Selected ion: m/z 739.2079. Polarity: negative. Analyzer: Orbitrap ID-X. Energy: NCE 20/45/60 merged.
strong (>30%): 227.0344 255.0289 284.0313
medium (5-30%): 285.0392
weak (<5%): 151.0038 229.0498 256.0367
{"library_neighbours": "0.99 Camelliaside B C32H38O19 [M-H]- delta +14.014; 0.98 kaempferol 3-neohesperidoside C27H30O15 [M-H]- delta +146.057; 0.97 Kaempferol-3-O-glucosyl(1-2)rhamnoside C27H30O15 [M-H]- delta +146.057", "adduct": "[M-H]-", "formula": "C33H40O19", "fragments": "285.0392 C15H9O6-; 284.0313 C15H8O6-; 256.0367 C14H8O5-; 255.0289 C14H7O5-", "rdbe": "14", "smiles": "CC1OC(OCC2OC(Oc3c(-c4ccc(O)cc4)oc4cc(O)cc(O)c4c3=O)C(OC3OC(C)C(O)C(O)C3O)C(O)C2O)C(O)C(O)C1O", "name": "Clitorin", "reported_from": "Lysimachia nummularia, Lysimachia fortunei, Lysimachia christinae, among others"}
